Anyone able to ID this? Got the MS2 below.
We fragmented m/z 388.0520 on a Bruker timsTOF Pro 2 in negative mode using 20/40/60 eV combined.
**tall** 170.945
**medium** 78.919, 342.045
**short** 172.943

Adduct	[M+HCOO]-
Formula	C13H18BrN3O3
Smiles	CNC(=O)NCC(=O)NCC(C)Oc1ccccc1Br
